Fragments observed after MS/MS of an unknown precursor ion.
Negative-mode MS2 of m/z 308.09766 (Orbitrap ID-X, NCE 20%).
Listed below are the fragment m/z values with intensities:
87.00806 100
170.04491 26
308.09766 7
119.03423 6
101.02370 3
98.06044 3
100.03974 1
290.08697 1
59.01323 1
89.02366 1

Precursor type [M-H]-; M(neutral) = 308.09766 + 1.0073 = 309.1049 Da.
Candidate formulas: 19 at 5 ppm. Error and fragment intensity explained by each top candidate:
C12H20FNO5S +1.0 ppm, 99%
C11H18F2N3O3P -1.4 ppm, 78%
C11H19NO9 -3.4 ppm, 100%
C7H15F4N5O4 -3.5 ppm, 82%
C15H19NO4S +4.7 ppm, 99%
Rather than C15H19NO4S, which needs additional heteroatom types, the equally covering C11H19NO9 is selected (-3.4 ppm, RDBE 3).
Sub-formulas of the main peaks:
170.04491 C7H8NO4-, loss of C4H10O5
119.03423 C4H7O4-, loss of C7H11NO5
101.02370 C4H5O3-, loss of C7H13NO6
87.00806 C3H3O3-, loss of C8H15NO6
Natural-product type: Carbohydrates; Aminosugars and aminoglycosides
The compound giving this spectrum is N-acetylneuraminic acid, C11H19NO9, SMILES CC(=O)NC1C(O)CC(O)(C(=O)O)OC1C(O)C(O)CO.
